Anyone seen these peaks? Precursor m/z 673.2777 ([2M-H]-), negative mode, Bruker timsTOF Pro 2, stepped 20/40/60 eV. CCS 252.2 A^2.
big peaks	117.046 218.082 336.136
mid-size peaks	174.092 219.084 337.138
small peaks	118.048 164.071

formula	C19H19N3O3
smiles	O=C(CCn1cnc2ccccc21)NC(Cc1ccccc1)C(=O)O
